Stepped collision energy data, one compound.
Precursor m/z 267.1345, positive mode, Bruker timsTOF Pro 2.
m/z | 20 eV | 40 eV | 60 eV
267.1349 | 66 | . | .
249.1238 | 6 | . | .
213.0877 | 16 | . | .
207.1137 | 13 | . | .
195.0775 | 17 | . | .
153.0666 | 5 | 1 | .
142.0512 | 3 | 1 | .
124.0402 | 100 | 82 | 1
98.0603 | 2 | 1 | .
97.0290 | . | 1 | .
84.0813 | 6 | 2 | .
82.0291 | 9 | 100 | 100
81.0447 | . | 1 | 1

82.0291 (C4H4NO+) becomes the base peak at high energy, while 124.0402 (C6H6NO2+) holds that role at low energy.
What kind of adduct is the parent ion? [M+H]+
What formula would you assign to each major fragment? 213.0877 C9H13N2O4+, 207.1137 C11H15N2O2+, 195.0775 C9H11N2O3+, 124.0402 C6H6NO2+, 82.0291 C4H4NO+
Top-ranked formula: C13H18N2O4
What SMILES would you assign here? C1CC1CN(CCC(=O)O)C(=O)c1c(C)noc1C
Molecule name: 3-[N-(cyclopropylmethyl)-1-(3,5-dimethyl-1,2-oxazol-4-yl)formamido]propanoic acid
